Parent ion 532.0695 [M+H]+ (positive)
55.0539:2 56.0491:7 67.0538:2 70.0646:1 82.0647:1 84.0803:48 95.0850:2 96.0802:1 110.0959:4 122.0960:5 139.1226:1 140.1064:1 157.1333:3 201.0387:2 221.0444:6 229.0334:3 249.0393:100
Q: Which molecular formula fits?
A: C21H21F3IN3O2
Q: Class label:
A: Benzenoids > Benzene and substituted derivatives > Benzoic acids and derivatives
Q: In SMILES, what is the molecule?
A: O=C(c1ccc(F)c(F)c1Nc1ccc(I)cc1F)N1CC(O)(C2CCCCN2)C1
Q: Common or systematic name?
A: Cobimetinib
Q: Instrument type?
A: Orbitrap ID-X
Q: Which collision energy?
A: NCE 60%
